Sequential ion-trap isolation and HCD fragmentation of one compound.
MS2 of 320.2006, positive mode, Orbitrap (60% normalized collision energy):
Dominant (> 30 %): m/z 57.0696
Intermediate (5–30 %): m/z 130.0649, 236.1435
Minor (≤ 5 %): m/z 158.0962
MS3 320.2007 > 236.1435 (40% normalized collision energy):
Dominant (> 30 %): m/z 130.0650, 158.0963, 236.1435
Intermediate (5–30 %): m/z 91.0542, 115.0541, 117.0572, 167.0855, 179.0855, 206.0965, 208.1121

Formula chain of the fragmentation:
C22H26NO+ -(C5H8O)-> C17H18N+
So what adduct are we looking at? [M+H-H2O]+
Give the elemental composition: C22H27NO2
Elucidated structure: c1ccccc1C(O)(c1ccccc1)C1CCCN1C(=O)C(C)(C)C
